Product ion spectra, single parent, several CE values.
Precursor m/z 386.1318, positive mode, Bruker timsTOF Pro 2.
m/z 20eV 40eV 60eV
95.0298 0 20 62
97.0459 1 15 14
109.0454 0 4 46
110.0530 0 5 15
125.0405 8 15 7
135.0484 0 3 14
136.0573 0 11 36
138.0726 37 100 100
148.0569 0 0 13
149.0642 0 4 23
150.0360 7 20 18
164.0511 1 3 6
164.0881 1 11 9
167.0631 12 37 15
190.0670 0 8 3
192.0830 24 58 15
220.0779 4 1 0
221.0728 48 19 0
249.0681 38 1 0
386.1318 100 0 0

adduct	[M+H]+
fragments	249.0681 C12H10FN2O3+; 135.0484 C8H6FN+
formula	C20H17F2N3O3
smiles	Cc1cc(N2CC(c3nc(COc4cccc(F)c4)no3)CC2=O)ccc1F
